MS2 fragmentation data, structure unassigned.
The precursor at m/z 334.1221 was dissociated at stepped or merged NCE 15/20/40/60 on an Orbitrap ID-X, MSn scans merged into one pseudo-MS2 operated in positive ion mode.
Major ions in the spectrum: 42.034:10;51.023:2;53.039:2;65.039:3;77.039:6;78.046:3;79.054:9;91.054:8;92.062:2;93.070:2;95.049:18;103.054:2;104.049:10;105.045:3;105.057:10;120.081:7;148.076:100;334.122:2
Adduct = [M+H]+
Formula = C16H19N3O3S
Smiles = CCOC(=O)c1sc(NC(=O)c2ccc(N(C)C)cc2)nc1C
